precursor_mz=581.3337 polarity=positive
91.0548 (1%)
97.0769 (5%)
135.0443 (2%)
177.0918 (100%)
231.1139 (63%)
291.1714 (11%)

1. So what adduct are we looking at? [2M+H]+
2. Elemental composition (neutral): C16H22N2O3
3. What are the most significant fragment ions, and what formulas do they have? 291.1714 C16H23N2O3+; 231.1139 C13H15N2O2+; 177.0918 C11H13O2+; 97.0769 C5H9N2+
4. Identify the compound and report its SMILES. CC(C)OCc1ccc(C(=O)N2CCNC(=O)CC2)cc1
5. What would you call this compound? 1-{4-[(propan-2-yloxy)methyl]benzoyl}-1,4-diazepan-5-one
6. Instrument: Bruker timsTOF Pro 2
7. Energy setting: 40 eV
8. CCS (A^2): 229.7
